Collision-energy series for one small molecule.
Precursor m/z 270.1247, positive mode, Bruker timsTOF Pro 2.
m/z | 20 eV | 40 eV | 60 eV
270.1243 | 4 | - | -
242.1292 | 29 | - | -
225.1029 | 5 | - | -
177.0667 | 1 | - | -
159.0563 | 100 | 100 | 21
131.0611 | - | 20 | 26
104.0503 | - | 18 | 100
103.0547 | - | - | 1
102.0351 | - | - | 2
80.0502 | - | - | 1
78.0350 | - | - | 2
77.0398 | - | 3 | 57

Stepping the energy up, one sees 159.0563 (C9H7N2O+) lose its lead to 104.0503 (C7H6N+).
Adduct	[M+H-NH3]+
Formula	C15H18N4O2
Smiles	O=C(N)C1CCCCN1C(=O)c1cc(C)cc2c[nH]nc12
Name	1-(5-methyl-2H-indazole-7-carbonyl)piperidine-2-carboxamide
